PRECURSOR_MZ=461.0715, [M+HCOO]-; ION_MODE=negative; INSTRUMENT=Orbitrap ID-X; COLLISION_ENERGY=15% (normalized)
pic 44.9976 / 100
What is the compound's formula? C20H21BrN2O3. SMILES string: CC(=O)c1c(C)nn(CC(O)COc2ccc3cc(Br)ccc3c2)c1C.
